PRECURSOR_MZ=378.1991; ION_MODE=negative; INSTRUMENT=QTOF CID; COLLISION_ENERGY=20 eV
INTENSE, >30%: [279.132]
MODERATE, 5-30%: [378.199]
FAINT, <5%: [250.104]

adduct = [M-H]-
neutral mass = 379.2071
candidate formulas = C20H27F2N3O2 (-2.0 ppm), C15H30FN5O3S (+2.7 ppm), C15H27F2N5O4 (+8.6 ppm); 45 CHNOPSFCl formulas within 10 ppm
formula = C20H27F2N3O2
fragments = 279.132 C15H17F2N2O-
rdbe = 8
smiles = CC(C)CNC(=O)N1CCCC(C(=O)N2CCc3c(F)cc(F)cc3C2)C1
